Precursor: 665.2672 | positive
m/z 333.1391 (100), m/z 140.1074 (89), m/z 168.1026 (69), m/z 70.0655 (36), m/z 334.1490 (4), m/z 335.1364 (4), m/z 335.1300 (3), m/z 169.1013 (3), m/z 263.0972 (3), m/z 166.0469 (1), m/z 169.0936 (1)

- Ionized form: [2M+H]+
- What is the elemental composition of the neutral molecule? C16H20N4O2S
- Which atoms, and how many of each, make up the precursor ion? C32H41N8O4S2+
- Characteristic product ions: 70.0655 = pyrrolinium (proline/pyrrolidine immonium)
- Inferred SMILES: CCCC(=O)N1CCCC1C(=O)Nc1cc(-c2cccs2)n[nH]1
- MS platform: Bruker timsTOF Pro 2
- Which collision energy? stepped 20/40/60 eV
- CCS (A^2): 260.8
